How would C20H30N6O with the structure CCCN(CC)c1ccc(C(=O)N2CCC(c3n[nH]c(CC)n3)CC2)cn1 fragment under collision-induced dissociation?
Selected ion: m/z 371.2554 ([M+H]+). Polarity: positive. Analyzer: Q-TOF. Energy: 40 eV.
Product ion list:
high (> 30 %) at m/z 191.118 [C11H15N2O+].
mid (5–30 %) at m/z 149.071 [C8H9N2O+], 163.087 [C9H11N2O+].
low (≤ 5 %) at m/z 193.134 [C11H17N2O+].
Collision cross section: 207.1
